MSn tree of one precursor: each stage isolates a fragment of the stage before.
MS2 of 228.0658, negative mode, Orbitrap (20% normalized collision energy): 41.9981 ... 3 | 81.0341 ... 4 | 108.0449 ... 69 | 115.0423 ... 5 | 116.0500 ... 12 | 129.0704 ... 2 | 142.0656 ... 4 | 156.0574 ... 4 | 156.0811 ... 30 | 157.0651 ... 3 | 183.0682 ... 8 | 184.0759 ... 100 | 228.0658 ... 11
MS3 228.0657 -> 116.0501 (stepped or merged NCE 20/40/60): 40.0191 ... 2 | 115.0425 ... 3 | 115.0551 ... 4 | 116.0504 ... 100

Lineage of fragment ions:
C13H10NO3- -(C5H4O3)-> C8H6N-
1. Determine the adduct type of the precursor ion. [M-H]-
2. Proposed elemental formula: C13H11NO3
3. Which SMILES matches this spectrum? c1(-c2ccccc2)noc(C2CC2)c1C(=O)O
